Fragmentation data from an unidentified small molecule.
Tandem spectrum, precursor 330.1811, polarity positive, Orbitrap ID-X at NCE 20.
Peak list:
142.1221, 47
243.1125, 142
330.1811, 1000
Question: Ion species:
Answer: [M+H]+
Question: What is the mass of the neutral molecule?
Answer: 329.1739
Question: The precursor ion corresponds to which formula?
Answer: C18H24N3O3+
Question: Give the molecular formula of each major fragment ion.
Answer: 243.1125 C14H15N2O2+; 142.1221 C8H16NO+
Question: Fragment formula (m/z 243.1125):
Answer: C14H15N2O2+
Question: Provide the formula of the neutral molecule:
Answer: C18H23N3O3
Question: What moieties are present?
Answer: amide, tertiary amine, benzene ring, pyridine, morpholine
Question: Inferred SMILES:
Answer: O=C(NCCCCN1CCOCC1)c1cc(=O)c2ccccc2[nH]1
